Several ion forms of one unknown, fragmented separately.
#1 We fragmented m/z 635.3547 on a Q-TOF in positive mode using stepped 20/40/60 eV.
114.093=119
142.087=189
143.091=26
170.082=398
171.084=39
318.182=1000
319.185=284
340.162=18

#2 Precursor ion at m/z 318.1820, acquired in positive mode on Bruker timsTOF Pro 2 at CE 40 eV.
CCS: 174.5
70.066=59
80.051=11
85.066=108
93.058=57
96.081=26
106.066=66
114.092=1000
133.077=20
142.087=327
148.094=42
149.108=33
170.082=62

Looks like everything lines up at 317.1737 from 635.3547 as [2M+H]+, 317.1747 from 318.1820 as [M+H]+ neutral.
1. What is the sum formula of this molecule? C17H23N3O3
2. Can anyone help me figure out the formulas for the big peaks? from the [M+H]+ precursor, 170.082 C8H12NO3+; 142.087 C7H12NO2+; 114.092 C6H12NO+; 106.066 C7H8N+; 85.066 C5H9O+
3. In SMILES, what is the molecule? O=C1C(O)CCCCN1CC(=O)N(Cc1ccncc1)C1CC1
